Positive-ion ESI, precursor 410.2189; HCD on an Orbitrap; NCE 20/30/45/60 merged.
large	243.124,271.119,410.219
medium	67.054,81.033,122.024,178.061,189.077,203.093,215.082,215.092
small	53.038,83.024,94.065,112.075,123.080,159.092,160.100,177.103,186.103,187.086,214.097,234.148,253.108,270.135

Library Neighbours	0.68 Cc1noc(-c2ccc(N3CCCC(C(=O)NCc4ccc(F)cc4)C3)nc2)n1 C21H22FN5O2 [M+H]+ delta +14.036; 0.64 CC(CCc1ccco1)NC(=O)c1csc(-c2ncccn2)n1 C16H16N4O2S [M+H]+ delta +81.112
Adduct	[M+H]+
Neutral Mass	409.2114
Candidate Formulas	C22H27N5O3 (+0.6 ppm), C16H32ClF4N3O2 (-0.7 ppm), C20H29F2N5S (+1.1 ppm), C19H34ClF2N3S (-3.4 ppm); 33 CHNOPSFCl formulas within 5 ppm
Formula	C22H27N5O3
Precursor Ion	C22H28N5O3+
Fragments	271.119 C14H15N4O2+; 243.124 C13H15N4O+; 189.077 C9H9N4O+
Smiles	Cc1noc(-c2ccc(N3CCCC(C(=O)NC(C)CCc4ccco4)C3)nc2)n1
